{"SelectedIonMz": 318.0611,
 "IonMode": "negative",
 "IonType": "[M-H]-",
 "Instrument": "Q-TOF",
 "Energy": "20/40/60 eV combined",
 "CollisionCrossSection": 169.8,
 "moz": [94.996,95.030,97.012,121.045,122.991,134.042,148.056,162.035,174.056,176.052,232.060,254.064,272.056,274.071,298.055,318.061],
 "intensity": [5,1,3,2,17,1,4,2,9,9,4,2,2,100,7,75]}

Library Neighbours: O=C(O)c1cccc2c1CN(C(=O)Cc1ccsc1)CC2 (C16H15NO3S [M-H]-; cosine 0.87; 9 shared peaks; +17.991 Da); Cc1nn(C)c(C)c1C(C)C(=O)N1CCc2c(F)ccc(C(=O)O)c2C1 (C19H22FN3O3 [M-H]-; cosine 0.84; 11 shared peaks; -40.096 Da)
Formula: C16H14FNO3S
Neutral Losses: FH (hydrogen fluoride) to 298.055, CO2 (carbon dioxide) to 274.071
Rdbe: 10
Smiles: O=C(O)c1ccc(F)c2c1CN(C(=O)Cc1ccsc1)CC2
Name: 5-fluoro-2-[2-(thiophen-3-yl)acetyl]-1,2,3,4-tetrahydroisoquinoline-8-carboxylic acid
